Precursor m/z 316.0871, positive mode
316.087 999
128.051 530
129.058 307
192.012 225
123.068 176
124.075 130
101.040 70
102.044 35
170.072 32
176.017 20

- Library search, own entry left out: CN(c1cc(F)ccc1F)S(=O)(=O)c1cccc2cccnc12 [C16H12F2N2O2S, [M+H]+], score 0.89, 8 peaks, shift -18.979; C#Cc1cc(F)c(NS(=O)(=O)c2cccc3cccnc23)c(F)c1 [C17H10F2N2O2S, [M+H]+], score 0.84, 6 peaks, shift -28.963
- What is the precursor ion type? [M+H]+
- What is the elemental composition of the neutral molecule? C14H13N5O2S
- Product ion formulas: 192.012 C9H6NO2S+, 129.058 C9H7N+, 128.051 C9H6N+
- Give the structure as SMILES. O=S(=O)(c1cccc2cccnc12)N1CCCn2ncnc21
- Which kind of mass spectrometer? Bruker timsTOF Pro 2
- CE: 20/40/60 eV combined
- CCS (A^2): 161.6
